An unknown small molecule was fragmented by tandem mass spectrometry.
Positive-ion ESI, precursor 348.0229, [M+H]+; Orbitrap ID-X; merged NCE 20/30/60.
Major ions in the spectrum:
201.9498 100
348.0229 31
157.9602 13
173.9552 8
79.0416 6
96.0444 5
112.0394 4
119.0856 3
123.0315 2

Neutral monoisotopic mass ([M+H]+): 348.0229 - 1.0073 = 347.0156 Da
Allowing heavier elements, C16H14BrNO3 fits at -0.2 ppm (RDBE 10).
Breaking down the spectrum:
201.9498 C6H5BrNO2+, loss of C10H10O
173.9552 C5H5BrNO+, loss of C11H10O2
157.9602 C5H5BrN+, loss of C11H10O3
119.0856 C9H11+, loss of C7H4BrNO3
96.0444 C5H6NO+, loss of C11H9BrO2
79.0416 C5H5N+, loss of C11H10BrO3
Spectrum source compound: Cc1ccc(C(=O)C(C)OC(=O)c2ccc(Br)cn2)cc1, C16H14BrNO3.
